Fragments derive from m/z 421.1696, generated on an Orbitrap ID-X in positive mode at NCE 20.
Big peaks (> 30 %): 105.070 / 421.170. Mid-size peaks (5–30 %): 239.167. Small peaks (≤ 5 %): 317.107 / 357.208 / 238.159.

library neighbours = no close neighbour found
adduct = [M+H]+
candidate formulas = C23H24N4O2S (+0.8 ppm), C19H33Cl2F3S (-2.1 ppm), C18H19F3N8O (-2.5 ppm), C20H30F2O3S2 (+4.5 ppm); 88 CHNOPSFCl formulas within 5 ppm
formula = C23H24N4O2S
precursor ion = C23H25N4O2S+
fragments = 239.167 C17H21N+, 105.070 C8H9+
smiles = c1(N(Cc2ccccc2C)S(=O)(=O)c2cccn3cnnc23)ccc(C(C)C)cc1
